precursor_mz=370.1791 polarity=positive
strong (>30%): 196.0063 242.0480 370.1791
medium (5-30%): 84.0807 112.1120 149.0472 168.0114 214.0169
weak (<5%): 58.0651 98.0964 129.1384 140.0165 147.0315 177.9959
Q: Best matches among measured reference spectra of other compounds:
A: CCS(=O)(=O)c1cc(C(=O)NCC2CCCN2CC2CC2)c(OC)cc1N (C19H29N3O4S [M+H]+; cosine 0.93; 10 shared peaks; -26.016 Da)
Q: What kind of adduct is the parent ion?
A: [M+H]+
Q: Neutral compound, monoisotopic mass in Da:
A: 369.1722
Q: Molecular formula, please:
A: C17H27N3O4S
Q: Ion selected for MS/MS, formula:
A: C17H28N3O4S+
Q: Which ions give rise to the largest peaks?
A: 242.0480 C10H12NO4S+, 214.0169 C8H8NO4S+, 196.0063 C8H6NO3S+, 149.0472 C8H7NO2+, 112.1120 C7H14N+
Q: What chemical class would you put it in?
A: Benzoic acids and derivatives
Q: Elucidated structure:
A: C(=O)(NCC1CCCN1CC)c1cc(S(=O)(=O)CC)c(N)cc1OC
Q: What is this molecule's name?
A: amisulpride
Q: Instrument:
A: Orbitrap ID-X
Q: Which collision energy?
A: NCE 20/45/60 merged
